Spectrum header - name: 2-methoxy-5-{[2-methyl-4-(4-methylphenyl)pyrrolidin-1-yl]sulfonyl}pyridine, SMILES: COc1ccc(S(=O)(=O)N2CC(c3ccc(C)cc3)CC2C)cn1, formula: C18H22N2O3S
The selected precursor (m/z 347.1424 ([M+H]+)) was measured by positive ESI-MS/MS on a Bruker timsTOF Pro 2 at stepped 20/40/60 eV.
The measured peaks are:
mz,intensity,formula
78.0351,43,C5H4N+
82.0662,22,C5H8N+
95.0377,110,C5H5NO+
98.0612,44,
105.0710,33,C8H9+
109.0532,161,C6H7NO+
125.0485,27,
126.0560,116,
131.0856,48,C10H11+
142.0788,94,C11H10+
157.1022,51,C12H13+
174.0228,91,C6H8NO3S+
174.1290,999,C12H16N+
347.1436,767,C18H23N2O3S+
CCS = 186.4
